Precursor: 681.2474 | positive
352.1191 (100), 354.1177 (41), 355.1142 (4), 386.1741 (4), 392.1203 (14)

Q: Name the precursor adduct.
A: [2M+Na]+
Q: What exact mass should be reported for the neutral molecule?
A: 329.1295
Q: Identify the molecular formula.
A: C18H20ClN3O
Q: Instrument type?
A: Bruker timsTOF Pro 2
Q: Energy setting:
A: stepped 20/40/60 eV
Q: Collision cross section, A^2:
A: 266.7
